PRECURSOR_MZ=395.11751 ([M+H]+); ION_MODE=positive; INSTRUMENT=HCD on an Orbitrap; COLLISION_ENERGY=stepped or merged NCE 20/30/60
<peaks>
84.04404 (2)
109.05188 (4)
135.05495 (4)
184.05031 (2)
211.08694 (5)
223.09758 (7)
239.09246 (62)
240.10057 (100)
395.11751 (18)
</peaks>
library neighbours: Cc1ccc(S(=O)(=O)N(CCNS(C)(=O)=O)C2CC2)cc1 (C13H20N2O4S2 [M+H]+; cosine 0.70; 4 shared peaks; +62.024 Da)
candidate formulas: C20H24ClO4P (+0.4 ppm), C20H18N4O3S (+0.7 ppm), C13H18N10OS2 (-1.0 ppm), C19H23ClN2O3S (-4.0 ppm), C13H21ClFN6O3P (+4.3 ppm); 86 CHNOPSFCl formulas within 5 ppm
formula: C20H18N4O3S
precursor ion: C20H19N4O3S+
groups: sulfone, aniline nitrogen, benzene ring, pyrazole, pyrimidine
smiles: O=S(=O)(c1ccc(C)cc1)c1c(Nc2ccccc2)[nH]n2c(=O)cc(C)nc12
